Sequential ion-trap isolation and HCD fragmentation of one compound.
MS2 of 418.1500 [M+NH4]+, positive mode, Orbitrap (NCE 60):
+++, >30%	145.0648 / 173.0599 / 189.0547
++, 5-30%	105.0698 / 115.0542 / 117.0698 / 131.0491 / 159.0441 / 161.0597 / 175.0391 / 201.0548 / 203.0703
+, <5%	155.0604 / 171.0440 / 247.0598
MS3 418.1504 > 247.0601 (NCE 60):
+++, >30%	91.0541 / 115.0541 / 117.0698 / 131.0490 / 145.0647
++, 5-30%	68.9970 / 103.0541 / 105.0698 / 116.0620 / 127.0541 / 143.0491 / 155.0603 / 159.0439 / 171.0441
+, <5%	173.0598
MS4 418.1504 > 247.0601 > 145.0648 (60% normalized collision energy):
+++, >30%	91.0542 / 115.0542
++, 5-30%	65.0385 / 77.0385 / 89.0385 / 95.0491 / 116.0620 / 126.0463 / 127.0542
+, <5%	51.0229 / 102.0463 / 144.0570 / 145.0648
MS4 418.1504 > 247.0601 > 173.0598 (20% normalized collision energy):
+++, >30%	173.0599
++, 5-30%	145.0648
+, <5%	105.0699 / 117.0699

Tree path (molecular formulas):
C21H24NO8+ -(C8H13NO3)-> C13H11O5+ -(C3H2O4)-> C10H9O+
C21H24NO8+ -(C8H13NO3)-> C13H11O5+ -(C2H2O3)-> C11H9O2+
Give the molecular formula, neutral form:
C21H20O8
Molecule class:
Lignans, neolignans and related compounds > Lignan lactones
Candidate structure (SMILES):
C1c2c(cc3c(c2O)OCO3)C(c2cc(OC)c(O)c(OC)c2)C2C(=O)OCC12
Molecule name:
4-hydroxy-9-(4-hydroxy-3,5-dimethoxy-phenyl)-5a,6,8a,9-tetrahydro-5H-isobenzofuro[6,5-f][1,3]benzodioxol-8-one
What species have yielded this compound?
Podophyllum peltatum, Sinopodophyllum hexandrum and 22 more
